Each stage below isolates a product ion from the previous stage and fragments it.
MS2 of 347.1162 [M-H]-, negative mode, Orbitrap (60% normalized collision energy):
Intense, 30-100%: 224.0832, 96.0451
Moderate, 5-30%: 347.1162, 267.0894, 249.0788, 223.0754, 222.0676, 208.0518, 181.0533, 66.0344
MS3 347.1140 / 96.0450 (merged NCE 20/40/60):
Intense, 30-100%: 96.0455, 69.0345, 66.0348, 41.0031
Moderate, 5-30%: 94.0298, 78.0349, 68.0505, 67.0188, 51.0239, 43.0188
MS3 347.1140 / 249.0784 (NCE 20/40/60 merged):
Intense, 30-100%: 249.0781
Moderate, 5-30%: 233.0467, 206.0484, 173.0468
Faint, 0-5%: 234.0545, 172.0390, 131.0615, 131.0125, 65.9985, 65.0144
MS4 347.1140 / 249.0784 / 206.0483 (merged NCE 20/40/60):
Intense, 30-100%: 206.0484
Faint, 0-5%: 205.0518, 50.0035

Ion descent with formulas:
C19H15N4O3-, minus C14H9N3O2 gives C5H6NO-
C19H15N4O3-, minus C5H6O2 gives C14H9N4O-, minus CH3N2 gives C13H6N2O-
Q: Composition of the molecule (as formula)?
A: C19H16N4O3
Q: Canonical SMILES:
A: Cc1nn(-c2ccccc2)c2[nH]cc(C(=O)NCc3ccco3)c(=O)c12
